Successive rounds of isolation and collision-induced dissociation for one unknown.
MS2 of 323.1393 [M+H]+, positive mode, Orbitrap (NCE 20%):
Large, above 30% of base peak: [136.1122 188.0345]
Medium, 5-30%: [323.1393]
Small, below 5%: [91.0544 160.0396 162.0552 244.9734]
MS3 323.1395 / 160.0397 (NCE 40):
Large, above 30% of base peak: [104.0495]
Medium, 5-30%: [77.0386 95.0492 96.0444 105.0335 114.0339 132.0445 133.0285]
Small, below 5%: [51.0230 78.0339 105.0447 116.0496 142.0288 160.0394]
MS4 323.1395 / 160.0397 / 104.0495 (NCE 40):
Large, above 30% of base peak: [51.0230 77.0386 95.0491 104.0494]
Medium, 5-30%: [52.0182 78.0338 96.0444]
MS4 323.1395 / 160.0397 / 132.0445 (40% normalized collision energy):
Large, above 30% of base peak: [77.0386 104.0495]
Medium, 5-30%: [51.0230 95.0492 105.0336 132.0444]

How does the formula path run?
C19H19N2O3+, minus C10H13NO gives C9H6NO2+, minus C2O2 gives C7H6N+
C19H19N2O3+, minus C10H13NO gives C9H6NO2+, minus CO gives C8H6NO+
Formula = C19H18N2O3
Class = Cinnamic acids and derivatives / Hydroxycinnamic acids and derivatives
Name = TYRPHOSTIN AG 555
Smiles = N#CC(=Cc1ccc(O)c(O)c1)C(=O)NCCCc1ccccc1
